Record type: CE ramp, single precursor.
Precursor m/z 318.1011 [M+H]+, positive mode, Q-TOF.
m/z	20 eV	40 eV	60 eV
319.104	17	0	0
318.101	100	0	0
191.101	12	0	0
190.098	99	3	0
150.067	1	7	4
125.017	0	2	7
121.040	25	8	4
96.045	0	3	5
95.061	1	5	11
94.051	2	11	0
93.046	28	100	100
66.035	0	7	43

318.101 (C16H17ClN3O2+) rules the low-energy spectrum, and 93.046 (C5H5N2+) rules the high-energy one.
What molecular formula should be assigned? C16H16ClN3O2
Which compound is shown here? 4-[3-(2-chlorophenoxy)pyrrolidine-1-carbonyl]-6-methylpyrimidine
Structure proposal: Cc1cc(C(=O)N2CCC(Oc3ccccc3Cl)C2)ncn1
